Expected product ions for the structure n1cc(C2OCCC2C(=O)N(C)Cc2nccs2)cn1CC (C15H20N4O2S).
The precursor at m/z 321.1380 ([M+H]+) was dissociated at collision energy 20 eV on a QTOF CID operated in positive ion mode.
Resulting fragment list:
MZ=86.0059; i=19; ion=C3H4NS+
MZ=97.0288; i=39; ion=C5H5O2+
MZ=98.0061; i=3; ion=C4H4NS+
MZ=129.0486; i=71; ion=C5H9N2S+
MZ=155.0278; i=5; ion=C6H7N2OS+
MZ=165.1024; i=6; ion=C9H13N2O+
MZ=193.0977; i=100; ion=C10H13N2O2+
MZ=197.0746; i=13; ion=C9H13N2OS+
MZ=225.0697; i=52; ion=C10H13N2O2S+
MZ=227.0668; i=4
MZ=303.1278; i=4; ion=C15H19N4OS+
Collision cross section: 167.1
